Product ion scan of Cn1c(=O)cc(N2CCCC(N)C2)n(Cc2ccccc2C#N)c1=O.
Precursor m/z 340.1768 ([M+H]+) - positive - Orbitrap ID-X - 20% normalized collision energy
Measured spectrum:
tall | 323.1500 [C18H19N4O2+]	340.1763 [C18H22N5O2+]
medium | 116.0491 [C8H6N+]	208.1077 [C10H14N3O2+]	266.1280 [C16H16N3O+]
short | 84.0803 [C5H10N+]	151.0861	152.0813 [C7H10N3O+]	169.0968	172.0864 [C10H10N3+]	194.0918 [C9H12N3O2+]	283.1549 [C16H19N4O+]
